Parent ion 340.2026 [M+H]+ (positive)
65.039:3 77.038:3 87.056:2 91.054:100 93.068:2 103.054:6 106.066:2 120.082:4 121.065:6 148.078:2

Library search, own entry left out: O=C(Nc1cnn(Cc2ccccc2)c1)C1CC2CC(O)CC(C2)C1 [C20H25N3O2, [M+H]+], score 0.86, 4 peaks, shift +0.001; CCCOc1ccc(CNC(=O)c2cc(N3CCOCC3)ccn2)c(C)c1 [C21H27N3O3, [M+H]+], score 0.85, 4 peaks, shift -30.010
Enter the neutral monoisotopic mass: 339.1947
Neutral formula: C20H25N3O2
Fragment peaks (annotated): 121.065 C8H9O+; 120.082 C8H10N+; 103.054 C8H7+; 91.054 C7H7+; 65.039 C5H5+
Which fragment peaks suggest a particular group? 91.054 = benzyl/tropylium, 77.038 = phenyl
SMILES: CCN1C(=O)CC(CNCc2ccccc2OC)C1c1cccnc1
Compound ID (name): (4S,5R)-1-ethyl-4-({[(2-methoxyphenyl)methyl]amino}methyl)-5-(pyridin-3-yl)pyrrolidin-2-one
Instrument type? Bruker timsTOF Pro 2
Collision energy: 60 eV
CCS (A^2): 181.2
